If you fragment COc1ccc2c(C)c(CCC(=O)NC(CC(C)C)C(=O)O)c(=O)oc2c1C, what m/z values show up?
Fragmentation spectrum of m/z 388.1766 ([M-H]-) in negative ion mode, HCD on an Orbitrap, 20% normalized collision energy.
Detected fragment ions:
**dominant** 130.086; 388.175
**intermediate** 180.102; 224.091; 250.108; 257.081
